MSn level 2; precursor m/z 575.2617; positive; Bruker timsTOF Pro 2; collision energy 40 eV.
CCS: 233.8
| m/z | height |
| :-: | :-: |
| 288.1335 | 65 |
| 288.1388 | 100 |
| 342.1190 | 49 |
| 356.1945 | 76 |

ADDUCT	[2M+H]+
FORMULA	C15H17N3O3
